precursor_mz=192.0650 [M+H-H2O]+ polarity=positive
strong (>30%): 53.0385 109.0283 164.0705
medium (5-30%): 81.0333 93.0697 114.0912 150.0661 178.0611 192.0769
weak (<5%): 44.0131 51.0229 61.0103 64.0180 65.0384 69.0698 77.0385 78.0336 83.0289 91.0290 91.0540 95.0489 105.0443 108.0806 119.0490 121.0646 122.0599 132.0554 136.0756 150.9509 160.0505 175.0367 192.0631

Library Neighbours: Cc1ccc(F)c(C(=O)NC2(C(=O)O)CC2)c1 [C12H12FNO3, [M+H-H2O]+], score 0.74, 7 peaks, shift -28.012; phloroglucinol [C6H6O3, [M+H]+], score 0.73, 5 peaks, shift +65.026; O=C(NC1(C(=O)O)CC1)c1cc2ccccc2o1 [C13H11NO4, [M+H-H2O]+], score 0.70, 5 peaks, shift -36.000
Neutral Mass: 209.0688
Formula: C10H11NO4
Precursor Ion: C10H10NO3+
Fragments: 164.0705 C9H10NO2+; 136.0756 C8H10NO+; 109.0283 C6H5O2+; 81.0333 C5H5O+; 65.0384 C5H5+; 53.0385 C4H5+
Neutral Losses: CO (carbon monoxide) to 164.0705
Smiles: Cc1ccoc1C(=O)NC1(C(=O)O)CC1
Instrument: Orbitrap ID-X, MSn scans merged into one pseudo-MS2
Collision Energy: merged NCE 20/30/40/60
